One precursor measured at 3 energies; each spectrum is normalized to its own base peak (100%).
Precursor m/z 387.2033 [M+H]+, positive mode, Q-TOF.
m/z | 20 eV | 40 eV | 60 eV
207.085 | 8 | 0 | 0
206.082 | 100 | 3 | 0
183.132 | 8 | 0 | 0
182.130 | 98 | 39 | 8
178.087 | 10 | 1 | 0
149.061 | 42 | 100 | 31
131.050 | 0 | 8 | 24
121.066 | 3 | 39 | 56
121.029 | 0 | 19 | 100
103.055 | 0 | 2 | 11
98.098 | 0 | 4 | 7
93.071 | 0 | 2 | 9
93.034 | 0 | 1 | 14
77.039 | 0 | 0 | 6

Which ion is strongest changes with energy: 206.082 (C11H12NO3+) at the low end, 121.029 (C7H5O2+) at the high end.
fragments	206.082 C11H12NO3+, 182.130 C9H16N3O+, 149.061 C9H9O2+, 131.050 C9H7O+, 121.066 C8H9O+, 121.029 C7H5O2+, 103.055 C8H7+, 93.034 C6H5O+
formula	C20H26N4O4
smiles	CCOc1ccccc1C(=O)NCC(=O)N1CCC(C)(c2nc(C)no2)CC1
